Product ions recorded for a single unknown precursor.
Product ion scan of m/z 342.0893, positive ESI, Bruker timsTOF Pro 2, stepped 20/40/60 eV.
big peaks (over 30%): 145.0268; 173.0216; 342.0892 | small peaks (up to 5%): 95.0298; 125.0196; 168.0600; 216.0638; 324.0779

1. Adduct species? [M+H]+
2. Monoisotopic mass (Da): 341.0810
3. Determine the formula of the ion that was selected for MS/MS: C15H15F3N3OS+
4. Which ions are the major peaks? 173.0216 C8H4F3O+, 145.0268 C7H4F3+
5. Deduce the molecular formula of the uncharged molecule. C15H14F3N3OS
6. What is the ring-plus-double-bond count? 9
7. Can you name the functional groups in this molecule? amide; benzene ring; piperazine; thiazole; trifluoromethyl
8. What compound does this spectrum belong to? 1-(1,3-thiazol-2-yl)-4-[3-(trifluoromethyl)benzoyl]piperazine
9. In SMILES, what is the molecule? O=C(c1cccc(C(F)(F)F)c1)N1CCN(c2nccs2)CC1
